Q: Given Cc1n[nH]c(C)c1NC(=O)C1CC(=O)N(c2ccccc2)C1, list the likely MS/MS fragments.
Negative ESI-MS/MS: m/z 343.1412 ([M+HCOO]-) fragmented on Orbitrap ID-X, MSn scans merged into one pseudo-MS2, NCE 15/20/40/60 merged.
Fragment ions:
41.9984	87
44.9978	77
55.0188	43
70.0297	123
82.0298	256
92.0505	48
110.0724	129
136.0516	117
148.0881	57
164.0828	882
192.0778	999
297.1355	600
